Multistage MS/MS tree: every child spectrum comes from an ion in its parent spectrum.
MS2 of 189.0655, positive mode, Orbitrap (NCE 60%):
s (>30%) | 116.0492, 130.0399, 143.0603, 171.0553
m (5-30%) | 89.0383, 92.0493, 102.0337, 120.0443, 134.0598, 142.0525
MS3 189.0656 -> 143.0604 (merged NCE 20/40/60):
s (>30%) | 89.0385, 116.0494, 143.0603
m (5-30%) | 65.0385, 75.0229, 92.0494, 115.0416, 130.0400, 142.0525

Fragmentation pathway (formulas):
C10H9N2O2+ -(CH2O2)-> C9H7N2+
How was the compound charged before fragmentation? [M+H]+. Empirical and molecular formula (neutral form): C10H8N2O2. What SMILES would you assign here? O=C(O)c1ccccc1-c1ncc[nH]1. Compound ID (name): 2-(1H-imidazol-2-yl)benzoic acid.
